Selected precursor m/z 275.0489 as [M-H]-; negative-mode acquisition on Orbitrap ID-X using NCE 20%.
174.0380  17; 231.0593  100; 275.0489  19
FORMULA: C13H12N2O3S
FRAGMENTS: 231.0593 C12H11N2OS-; 174.0380 C10H8NS-
SMILES: CNC(=O)c1sc(-c2cccc(C(=O)O)c2)nc1C
